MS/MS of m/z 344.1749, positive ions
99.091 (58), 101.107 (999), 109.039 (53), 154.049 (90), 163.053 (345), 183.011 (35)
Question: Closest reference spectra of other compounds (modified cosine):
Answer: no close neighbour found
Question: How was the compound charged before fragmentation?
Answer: [M+H]+
Question: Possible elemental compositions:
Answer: C14H25N5O3S (-0.5 ppm), C15H18FN9 (+2.1 ppm), C16H26ClN3O3 (+3.9 ppm), C15H26N3O4P (+4.5 ppm); 21 CHNOPSFCl formulas within 5 ppm
Question: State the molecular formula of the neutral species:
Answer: C14H25N5O3S
Question: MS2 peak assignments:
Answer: 163.053 C5H11N2O2S+, 101.107 C5H13N2+, 99.091 C5H11N2+
Question: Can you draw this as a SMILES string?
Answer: CN1CCN(S(=O)(=O)NC2CC(Cn3cccn3)CC2O)CC1
Question: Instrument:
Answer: Orbitrap ID-X
Question: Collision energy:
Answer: NCE 30
